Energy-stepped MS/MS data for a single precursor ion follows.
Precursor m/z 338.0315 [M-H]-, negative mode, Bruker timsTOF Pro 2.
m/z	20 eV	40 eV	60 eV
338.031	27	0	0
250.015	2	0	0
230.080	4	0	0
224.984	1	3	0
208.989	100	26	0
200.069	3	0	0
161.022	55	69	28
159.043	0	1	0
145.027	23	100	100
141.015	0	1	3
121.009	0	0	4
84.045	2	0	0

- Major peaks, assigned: 145.027 C7H4F3-
- Composition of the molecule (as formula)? C12H12F3NO5S
- What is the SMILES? O=C(O)C1COCCN1S(=O)(=O)c1ccc(C(F)(F)F)cc1
